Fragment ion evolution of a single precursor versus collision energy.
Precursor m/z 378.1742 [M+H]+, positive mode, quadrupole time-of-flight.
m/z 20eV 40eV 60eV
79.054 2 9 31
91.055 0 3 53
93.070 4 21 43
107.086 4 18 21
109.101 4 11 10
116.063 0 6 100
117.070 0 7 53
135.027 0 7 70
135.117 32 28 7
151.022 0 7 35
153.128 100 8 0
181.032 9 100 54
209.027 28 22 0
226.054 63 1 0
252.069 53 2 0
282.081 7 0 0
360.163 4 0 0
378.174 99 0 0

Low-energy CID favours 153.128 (C10H17O+), whereas high-energy CID favours 116.063 (C9H8+).
- Label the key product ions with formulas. 252.069 C12H14NO3S+; 226.054 C10H12NO3S+; 209.027 C10H9O3S+; 181.032 C9H9O2S+; 153.128 C10H17O+; 151.022 C8H7OS+; 135.117 C10H15+; 135.027 C8H7S+
- Empirical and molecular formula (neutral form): C20H27NO4S
- Can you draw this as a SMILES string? O=C(NC1CCOC2(CCCCC2)C1)C1CCS(=O)(=O)c2ccccc21
